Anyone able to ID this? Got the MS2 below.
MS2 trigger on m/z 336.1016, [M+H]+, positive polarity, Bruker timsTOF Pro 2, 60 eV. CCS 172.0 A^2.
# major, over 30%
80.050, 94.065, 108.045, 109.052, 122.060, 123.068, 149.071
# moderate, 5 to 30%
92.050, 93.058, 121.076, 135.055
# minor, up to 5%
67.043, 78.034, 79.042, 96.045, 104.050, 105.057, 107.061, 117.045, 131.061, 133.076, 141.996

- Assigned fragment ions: 149.071 C8H9N2O+, 135.055 C7H7N2O+, 123.068 C7H9NO+, 122.060 C7H8NO+, 109.052 C6H7NO+, 108.045 C6H6NO+, 94.065 C6H8N+, 80.050 C5H6N+
- What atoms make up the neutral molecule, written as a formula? C15H17N3O4S
- Which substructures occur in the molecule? aniline nitrogen; sulfonamide; pyridine
- Proposed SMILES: CCOc1ccncc1S(=O)(=O)N1CCOc2ncc(C)cc21
